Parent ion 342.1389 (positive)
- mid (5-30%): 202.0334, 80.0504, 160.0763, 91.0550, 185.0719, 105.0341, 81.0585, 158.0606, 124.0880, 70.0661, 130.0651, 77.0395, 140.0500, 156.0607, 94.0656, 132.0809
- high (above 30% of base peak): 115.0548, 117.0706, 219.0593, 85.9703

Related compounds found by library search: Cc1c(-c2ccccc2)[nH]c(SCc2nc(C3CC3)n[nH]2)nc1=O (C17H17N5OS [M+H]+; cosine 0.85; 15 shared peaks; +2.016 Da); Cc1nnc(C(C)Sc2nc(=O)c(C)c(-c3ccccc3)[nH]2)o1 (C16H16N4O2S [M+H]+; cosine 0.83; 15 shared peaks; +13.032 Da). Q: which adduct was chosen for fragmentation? [M+H]+. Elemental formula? C17H19N5OS. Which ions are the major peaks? 219.0593 C11H11N2OS+; 202.0334 C11H8NOS+; 185.0719 C11H9N2O+; 156.0607 C6H10N3S+; 124.0880 C6H10N3+; 77.0395 C6H5+. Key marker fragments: 77.0395 = phenyl. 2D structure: Cc1c(-c2ccccc2)[nH]c(SCc2n[nH]c(C(C)C)n2)nc1=O. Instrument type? Bruker timsTOF Pro 2. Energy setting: 60 eV. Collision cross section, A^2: 176.9.
